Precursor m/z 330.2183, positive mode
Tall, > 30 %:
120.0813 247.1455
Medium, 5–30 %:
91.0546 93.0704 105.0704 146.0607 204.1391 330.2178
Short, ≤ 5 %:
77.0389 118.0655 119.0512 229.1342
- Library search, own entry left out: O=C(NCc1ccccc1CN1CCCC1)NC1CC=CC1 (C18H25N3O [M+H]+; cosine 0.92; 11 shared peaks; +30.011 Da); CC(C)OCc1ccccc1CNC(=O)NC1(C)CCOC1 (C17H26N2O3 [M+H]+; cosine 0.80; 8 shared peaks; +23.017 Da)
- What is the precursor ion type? [M+H]+
- Possible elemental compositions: C14H30F3N3S (-0.7 ppm), C19H27N3O2 (+2.1 ppm), C18H32ClNO2 (-3.4 ppm), C12H24FN9O (+6.8 ppm); 19 CHNOPSFCl formulas within 10 ppm
- Give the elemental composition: C19H27N3O2
- MS2 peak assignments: 247.1455 C14H19N2O2+; 204.1391 C13H18NO+; 146.0607 C9H8NO+; 120.0813 C8H10N+; 118.0655 C8H8N+; 105.0704 C8H9+; 93.0704 C7H9+; 91.0546 C7H7+
- 2D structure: O=C(NCc1ccccc1CN1CCCC1CO)NC1CC=CC1
- Which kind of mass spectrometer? Bruker timsTOF Pro 2
- Energy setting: 20/40/60 eV combined
- CCS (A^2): 179.7
